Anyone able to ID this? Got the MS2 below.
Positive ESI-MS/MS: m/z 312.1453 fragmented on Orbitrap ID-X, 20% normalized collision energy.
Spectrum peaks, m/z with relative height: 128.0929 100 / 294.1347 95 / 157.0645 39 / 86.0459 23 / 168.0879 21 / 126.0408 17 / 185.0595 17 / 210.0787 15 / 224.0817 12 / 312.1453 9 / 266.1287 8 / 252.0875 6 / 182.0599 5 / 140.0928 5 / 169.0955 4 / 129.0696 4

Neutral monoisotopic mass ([M+H]+): 312.1453 - 1.0073 = 311.1380 Da
Mass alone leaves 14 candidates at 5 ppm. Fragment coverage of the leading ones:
C16H17N5O2 -0.6 ppm, 100%
C8H19ClFN9O -1.6 ppm, 90%
C13H18FN5O3 -4.3 ppm, 61%
We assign C16H17N5O2, which fits the MS/MS peaks best (-0.6 ppm; RDBE = 11).
Going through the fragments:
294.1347 C16H16N5O+, loss of water (H2O)
185.0595 C12H9O2+, loss of C4H9N5
168.0879 C6H10N5O+, loss of C10H8O
157.0645 C11H9O+, loss of C5H9N5O
128.0929 C4H10N5+, loss of C12H8O2
126.0408 C3H4N5O+, loss of C13H14O
86.0459 CH4N5+, loss of C15H14O2
Give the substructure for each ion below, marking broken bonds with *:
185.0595 *C(=O)COc1ccc2ccccc2c1
168.0879 *CC(=O)Nc1nnn(CCC)n1
157.0645 *COc1ccc2ccccc2c1
128.0929 *Nc1nnn(CCC)n1
Correct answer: CCCn1nnc(NC(=O)COc2ccc3ccccc3c2)n1 with formula C16H17N5O2
